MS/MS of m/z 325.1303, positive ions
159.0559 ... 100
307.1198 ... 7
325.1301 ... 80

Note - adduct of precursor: [M+H]+. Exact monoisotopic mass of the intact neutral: 324.1222. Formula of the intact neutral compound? C17H16N4O3. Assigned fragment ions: 307.1198 C17H15N4O2+, 159.0559 C9H7N2O+. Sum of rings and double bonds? 12. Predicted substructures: amide, methoxy, carbamate, benzene ring, pyridine, imidazole. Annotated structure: COC(=O)Nc1ccc(NC(=O)c2cn3c(C)cccc3n2)cc1. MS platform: Bruker timsTOF Pro 2. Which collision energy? 20 eV. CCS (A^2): 173.9.
